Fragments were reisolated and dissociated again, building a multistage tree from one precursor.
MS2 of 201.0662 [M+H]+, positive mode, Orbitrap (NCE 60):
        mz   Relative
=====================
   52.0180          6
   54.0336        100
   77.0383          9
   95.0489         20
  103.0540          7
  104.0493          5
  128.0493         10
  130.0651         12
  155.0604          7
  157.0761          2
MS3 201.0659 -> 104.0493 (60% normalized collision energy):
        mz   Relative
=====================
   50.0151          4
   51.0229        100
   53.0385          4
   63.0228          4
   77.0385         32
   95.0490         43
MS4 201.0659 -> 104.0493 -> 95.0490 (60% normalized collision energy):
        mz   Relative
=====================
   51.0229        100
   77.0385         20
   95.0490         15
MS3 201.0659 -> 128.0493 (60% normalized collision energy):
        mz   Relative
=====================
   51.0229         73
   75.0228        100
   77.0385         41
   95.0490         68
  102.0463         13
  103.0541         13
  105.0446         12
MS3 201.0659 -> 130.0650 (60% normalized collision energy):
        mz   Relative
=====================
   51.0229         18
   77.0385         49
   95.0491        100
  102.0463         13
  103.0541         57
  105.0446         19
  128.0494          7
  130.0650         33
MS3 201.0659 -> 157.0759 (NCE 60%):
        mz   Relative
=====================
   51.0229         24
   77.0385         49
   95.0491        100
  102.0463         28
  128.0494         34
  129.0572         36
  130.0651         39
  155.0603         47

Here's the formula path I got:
C11H9N2O2+ -(CO2)-> C10H9N2+
Suggest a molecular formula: C11H8N2O2
Give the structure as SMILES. c1(-c2ccccc2)cc(C(=O)O)cnn1
